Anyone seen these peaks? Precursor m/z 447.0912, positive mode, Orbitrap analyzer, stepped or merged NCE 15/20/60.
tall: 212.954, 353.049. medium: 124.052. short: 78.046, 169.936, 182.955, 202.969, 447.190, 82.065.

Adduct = [M+H]+
Formula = C21H23BrN2O4
Smiles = C(NC(=O)c1cc(OC)ccc1Br)C1CCN(C(=O)Oc2ccccc2)CC1
